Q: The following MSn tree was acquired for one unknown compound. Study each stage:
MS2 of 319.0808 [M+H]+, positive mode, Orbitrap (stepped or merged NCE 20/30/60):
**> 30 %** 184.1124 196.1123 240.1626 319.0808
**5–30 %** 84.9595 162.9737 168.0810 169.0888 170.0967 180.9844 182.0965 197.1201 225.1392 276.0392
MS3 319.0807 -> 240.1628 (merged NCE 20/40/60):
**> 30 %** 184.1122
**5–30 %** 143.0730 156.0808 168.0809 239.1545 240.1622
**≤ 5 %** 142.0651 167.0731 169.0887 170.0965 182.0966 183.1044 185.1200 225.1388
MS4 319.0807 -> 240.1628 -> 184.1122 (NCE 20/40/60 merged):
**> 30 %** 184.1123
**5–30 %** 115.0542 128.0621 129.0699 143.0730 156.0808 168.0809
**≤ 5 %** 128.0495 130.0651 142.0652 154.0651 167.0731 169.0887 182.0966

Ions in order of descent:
C16H20BrN2+ -(Br)-> C16H20N2+ -(C3H6N)-> C13H14N+
Q: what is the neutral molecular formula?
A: C16H19BrN2
Q: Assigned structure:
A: CCN1CCn2c3c(c4cc(Br)ccc42)CCCC31
Q: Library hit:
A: Antidepressant agent 1
